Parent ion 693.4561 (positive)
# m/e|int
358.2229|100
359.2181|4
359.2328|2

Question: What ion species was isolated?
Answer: [2M+Na]+
Question: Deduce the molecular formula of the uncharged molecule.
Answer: C17H29N5O2
Question: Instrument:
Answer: Bruker timsTOF Pro 2
Question: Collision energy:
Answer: 40 eV
Question: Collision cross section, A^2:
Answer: 255.0
